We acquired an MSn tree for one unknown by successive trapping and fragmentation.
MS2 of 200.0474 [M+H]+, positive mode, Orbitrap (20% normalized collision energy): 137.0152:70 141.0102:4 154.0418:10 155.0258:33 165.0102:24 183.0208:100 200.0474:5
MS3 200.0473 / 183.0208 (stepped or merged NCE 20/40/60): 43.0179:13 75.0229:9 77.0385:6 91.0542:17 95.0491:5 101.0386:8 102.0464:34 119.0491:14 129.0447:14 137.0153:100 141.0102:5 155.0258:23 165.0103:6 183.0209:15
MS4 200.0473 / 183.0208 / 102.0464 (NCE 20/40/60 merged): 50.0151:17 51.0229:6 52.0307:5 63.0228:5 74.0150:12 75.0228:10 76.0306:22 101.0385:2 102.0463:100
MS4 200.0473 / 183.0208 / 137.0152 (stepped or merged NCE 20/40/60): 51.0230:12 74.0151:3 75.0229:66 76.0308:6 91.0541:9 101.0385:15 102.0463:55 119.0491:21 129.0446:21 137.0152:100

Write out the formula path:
C9H11ClNO2+, minus H3N gives C9H8ClO2+, minus CH2ClO2 gives C8H6+
C9H11ClNO2+, minus H3N gives C9H8ClO2+, minus CH2O2 gives C8H6Cl+
Question: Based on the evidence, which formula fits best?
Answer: C9H10ClNO2
Question: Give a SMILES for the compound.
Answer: CC(N)(C(=O)O)c1ccccc1Cl
Question: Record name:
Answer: 2-Amino-2-(2-chlorophenyl)propanoic acid
